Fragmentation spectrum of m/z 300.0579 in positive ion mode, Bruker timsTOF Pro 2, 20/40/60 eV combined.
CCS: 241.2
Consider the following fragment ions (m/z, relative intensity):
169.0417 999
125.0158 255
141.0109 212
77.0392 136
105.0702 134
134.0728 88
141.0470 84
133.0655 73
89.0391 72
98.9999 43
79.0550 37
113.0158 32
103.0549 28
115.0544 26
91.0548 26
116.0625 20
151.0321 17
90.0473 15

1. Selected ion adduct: [M+H]+
2. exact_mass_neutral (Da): 299.0495
3. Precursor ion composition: C12H15ClN3O2S+
4. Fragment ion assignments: 169.0417 C9H10ClO+, 141.0109 C7H6ClO+, 125.0158 C7H6Cl+
5. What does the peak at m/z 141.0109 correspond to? C7H6ClO+
6. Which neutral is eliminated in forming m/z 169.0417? C3H5N3OS
7. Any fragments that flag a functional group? 125.0158 = chlorobenzyl; 77.0392 = phenyl
8. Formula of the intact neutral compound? C12H14ClN3O2S
9. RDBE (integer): 7
10. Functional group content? benzene ring, aryl chloride
11. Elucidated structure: CCOc1cccc(Cl)c1Cn1cnnc1S(C)=O
